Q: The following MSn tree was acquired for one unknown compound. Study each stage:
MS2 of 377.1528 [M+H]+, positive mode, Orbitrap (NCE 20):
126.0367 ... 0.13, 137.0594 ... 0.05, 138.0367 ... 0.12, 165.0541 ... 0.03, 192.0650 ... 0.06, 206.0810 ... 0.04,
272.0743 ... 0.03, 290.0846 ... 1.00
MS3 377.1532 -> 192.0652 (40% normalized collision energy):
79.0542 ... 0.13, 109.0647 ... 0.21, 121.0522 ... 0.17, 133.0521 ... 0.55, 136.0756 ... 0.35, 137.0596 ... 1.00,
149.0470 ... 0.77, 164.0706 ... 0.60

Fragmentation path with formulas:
C19H25N2O4S+ -(C9H15NOS)-> C10H10NO3+
- Predicted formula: C19H24N2O4S
- SMILES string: COc1cccc(OCC(=O)NCC(c2cccs2)N2CCOCC2)c1
